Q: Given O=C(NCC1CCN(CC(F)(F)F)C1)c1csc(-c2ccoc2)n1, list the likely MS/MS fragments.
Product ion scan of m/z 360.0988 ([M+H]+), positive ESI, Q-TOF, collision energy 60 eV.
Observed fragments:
177.997 -> I=100, 150.001 -> I=61, 106.028 -> I=52, 122.007 -> I=18, 110.021 -> I=13, 180.012 -> I=10, 92.032 -> I=10, 112.038 -> I=9, 124.023 -> I=8, 84.974 -> I=8, 164.071 -> I=6, 179.993 -> I=6, 138.055 -> I=5, 83.011 -> I=5, 166.084 -> I=5, 164.068 -> I=5
